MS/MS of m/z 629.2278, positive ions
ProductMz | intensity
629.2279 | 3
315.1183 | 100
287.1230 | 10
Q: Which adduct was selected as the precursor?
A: [2M+H]+
Q: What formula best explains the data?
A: C14H19FN2O3S
Q: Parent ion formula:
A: C28H39F2N4O6S2+
Q: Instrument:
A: Bruker timsTOF Pro 2
Q: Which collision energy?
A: 20 eV
Q: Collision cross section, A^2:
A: 230.7
